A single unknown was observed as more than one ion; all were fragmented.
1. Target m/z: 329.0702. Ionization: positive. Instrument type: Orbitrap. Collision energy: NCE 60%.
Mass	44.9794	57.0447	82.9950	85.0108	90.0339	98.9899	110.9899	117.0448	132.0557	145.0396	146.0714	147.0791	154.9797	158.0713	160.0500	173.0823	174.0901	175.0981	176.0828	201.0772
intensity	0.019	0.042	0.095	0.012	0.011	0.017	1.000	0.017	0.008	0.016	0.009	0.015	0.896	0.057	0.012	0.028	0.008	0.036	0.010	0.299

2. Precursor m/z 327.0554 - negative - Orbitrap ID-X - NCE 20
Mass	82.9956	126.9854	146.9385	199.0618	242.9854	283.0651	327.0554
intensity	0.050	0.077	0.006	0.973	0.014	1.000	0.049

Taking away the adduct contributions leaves 328.0629 from 329.0702 as [M+H]+; 328.0627 from 327.0554 as [M-H]-.
Formula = C15H12N4O3S
Fragments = from the [M-H]- precursor, 283.0651 C14H11N4OS-; 199.0618 C10H7N4O-; 126.9854 C5H3O2S-; 82.9956 C4H3S-
Smiles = Cc1nc(-c2cccc(NC(=O)c3ccc(C(=O)O)s3)c2)n[nH]1
